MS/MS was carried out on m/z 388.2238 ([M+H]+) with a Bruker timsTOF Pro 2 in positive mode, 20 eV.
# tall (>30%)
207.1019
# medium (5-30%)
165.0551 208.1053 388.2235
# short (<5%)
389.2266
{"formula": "C21H29N3O4", "fragments": "207.1019 C12H15O3+, 165.0551 C9H9O3+", "rdbe": "9", "smiles": "CCCOc1ccc(C(=O)N2CCOC(Cn3cc(C)cn3)C2)cc1OCC"}
